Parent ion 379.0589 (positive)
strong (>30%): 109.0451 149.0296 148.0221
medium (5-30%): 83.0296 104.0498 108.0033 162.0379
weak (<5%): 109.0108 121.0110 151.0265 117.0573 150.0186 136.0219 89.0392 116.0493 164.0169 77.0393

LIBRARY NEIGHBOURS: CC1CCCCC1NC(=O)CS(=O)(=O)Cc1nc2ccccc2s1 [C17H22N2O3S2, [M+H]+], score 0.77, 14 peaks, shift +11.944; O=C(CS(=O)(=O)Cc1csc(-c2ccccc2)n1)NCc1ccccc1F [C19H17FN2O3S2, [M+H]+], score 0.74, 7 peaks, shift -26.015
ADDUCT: [M+H]+
CANDIDATE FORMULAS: C17H15FN2O3S2 (+2.1 ppm), C15H6F4N6O2 (+7.4 ppm), C10H7ClF4N10 (+9.6 ppm); 194 CHNOPSFCl formulas within 10 ppm
FORMULA: C17H15FN2O3S2
PRECURSOR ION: C17H16FN2O3S2+
FRAGMENTS: 149.0296 C8H7NS+, 148.0221 C8H6NS+, 109.0451 C7H6F+
GROUPS: amide; sulfone; benzene ring; thiazole; aryl fluoride
SMILES: O=C(CS(=O)(=O)Cc1nc2ccccc2s1)NCc1ccc(F)cc1
NAME: 2-[(1,3-benzothiazol-2-yl)methanesulfonyl]-N-[(4-fluorophenyl)methyl]acetamide
INSTRUMENT: Bruker timsTOF Pro 2
COLLISION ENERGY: 60 eV
CCS: 180.1
